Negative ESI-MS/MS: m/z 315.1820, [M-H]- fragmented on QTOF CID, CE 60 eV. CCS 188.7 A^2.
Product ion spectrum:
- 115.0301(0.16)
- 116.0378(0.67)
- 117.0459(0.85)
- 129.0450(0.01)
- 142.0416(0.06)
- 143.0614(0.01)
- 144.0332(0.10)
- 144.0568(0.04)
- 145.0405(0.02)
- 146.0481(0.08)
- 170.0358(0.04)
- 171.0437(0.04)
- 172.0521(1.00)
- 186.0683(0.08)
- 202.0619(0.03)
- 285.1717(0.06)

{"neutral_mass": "316.1899", "precursor_ion": "C17H23N4O2-", "fragments": "172.0521 C9H6N3O-; 117.0459 C7H5N2-; 116.0378 C7H4N2-", "formula": "C17H24N4O2", "rdbe": "8", "groups": "amide; alcohol; tertiary amine; benzene ring; pyrrolidine; imidazole", "smiles": "C1(C)(C)CCN(CCNC(=O)c2ccc3[nH]c(CO)nc3c2)C1"}
